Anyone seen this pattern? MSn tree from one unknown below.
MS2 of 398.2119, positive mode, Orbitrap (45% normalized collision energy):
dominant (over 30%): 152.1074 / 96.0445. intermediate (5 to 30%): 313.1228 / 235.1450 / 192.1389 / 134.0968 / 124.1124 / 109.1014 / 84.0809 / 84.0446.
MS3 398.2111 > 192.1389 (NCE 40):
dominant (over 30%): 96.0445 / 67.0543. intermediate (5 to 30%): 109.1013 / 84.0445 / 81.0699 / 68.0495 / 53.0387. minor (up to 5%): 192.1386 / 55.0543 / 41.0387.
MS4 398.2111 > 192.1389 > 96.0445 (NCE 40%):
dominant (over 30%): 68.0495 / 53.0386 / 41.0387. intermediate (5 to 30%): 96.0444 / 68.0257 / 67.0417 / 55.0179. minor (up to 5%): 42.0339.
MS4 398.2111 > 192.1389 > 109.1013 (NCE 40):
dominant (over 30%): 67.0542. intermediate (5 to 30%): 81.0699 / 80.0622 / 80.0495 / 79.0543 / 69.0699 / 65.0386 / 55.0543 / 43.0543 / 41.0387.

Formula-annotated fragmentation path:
C19H32N3O4S+ -(C7H14N2O3S)-> C12H18NO+ -(C7H12)-> C5H6NO+
C19H32N3O4S+ -(C7H14N2O3S)-> C12H18NO+ -(C4H5NO)-> C8H13+
{"adduct": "[M+H]+", "formula": "C19H31N3O4S", "smiles": "CC(C)C1C(=O)N(S(C)(=O)=O)C2CCN(C(=O)C=CCN3CCCCC3)C12"}
